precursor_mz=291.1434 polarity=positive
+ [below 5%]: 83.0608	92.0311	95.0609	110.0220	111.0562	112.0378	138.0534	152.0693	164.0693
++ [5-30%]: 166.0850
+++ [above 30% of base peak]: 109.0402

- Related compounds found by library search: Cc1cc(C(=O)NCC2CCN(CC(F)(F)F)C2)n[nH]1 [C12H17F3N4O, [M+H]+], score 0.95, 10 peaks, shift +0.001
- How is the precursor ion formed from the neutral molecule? [M+H]+
- From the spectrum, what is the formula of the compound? C12H17F3N4O
- What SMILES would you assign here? Cn1nccc1C(=O)NCC1CCN(CC(F)(F)F)C1
- Which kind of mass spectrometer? Bruker timsTOF Pro 2
- Collision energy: 40 eV
- Collision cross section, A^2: 160.7
